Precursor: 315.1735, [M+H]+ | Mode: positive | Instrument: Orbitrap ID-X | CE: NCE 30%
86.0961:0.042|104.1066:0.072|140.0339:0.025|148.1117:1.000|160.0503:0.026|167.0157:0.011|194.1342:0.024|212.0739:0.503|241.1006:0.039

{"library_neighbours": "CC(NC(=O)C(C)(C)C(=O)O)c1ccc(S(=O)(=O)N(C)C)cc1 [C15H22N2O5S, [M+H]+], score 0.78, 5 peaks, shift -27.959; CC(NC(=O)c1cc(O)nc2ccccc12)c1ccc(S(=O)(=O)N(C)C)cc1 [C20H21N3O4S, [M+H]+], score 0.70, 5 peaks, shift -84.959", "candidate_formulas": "C15H26N2O3S (-0.6 ppm), C13H20F2N6O (-1.4 ppm), C15H29ClF2S (+5.0 ppm); 19 CHNOPSFCl formulas within 5 ppm", "formula": "C15H26N2O3S", "fragments": "241.1006 C11H17N2O2S+; 212.0739 C10H14NO2S+; 148.1117 C10H14N+; 104.1066 C5H14NO+; 86.0961 C5H12N+", "rdbe": "4", "smiles": "CC(NCCC(C)(C)O)c1ccc(S(=O)(=O)N(C)C)cc1"}
